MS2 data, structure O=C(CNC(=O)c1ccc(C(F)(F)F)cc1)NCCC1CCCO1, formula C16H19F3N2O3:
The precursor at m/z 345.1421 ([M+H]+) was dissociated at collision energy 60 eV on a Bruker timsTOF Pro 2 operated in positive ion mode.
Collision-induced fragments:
dominant [>30%]: m/z 145.0265 [C7H4F3+], 173.0215 [C8H4F3O+]
intermediate [5-30%]: m/z 79.0545 [C6H7+], 81.0703 [C6H9+]
minor [<5%]: m/z 95.0293
